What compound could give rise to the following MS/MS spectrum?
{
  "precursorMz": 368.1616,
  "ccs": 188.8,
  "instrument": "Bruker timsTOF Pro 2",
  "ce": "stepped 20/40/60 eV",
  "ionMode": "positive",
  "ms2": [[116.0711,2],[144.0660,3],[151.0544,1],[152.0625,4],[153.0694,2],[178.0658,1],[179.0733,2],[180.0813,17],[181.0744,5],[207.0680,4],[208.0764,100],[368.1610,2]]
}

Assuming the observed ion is [M+H]+, M is 368.1616 - 1.0073 = 367.1543 Da.
Got 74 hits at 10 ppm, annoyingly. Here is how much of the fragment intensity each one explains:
C13H21N9O2S +1.2 ppm, 97%
C11H23FN7O4P +2.7 ppm, 97%
C20H21N3O4 +3.0 ppm, 100%
C11H26N7O3PS -3.3 ppm, 97%
C18H18FN7O -3.7 ppm, 98%
m/z 144.0660 fits C20H21N3O4 (as C6H10NO3+) and rules out C18H18FN7O.
Looks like C20H21N3O4 is the answer: fragments fit, +3.0 ppm, RDBE 12.
Interpreting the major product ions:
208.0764 C14H10NO+, loss of C6H12N2O3
207.0680 C14H9NO+, loss of C6H13N2O3
180.0813 C13H10N+, loss of C7H12N2O4
144.0660 C6H10NO3+, loss of C14H12N2O
On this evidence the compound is N-({[(1-benzofuran-2-yl)(pyridin-3-yl)methyl]carbamoyl}methyl)-2-methoxy-N-methylacetamide (C20H21N3O4), SMILES COCC(=O)N(C)CC(=O)NC(c1cccnc1)c1cc2ccccc2o1.
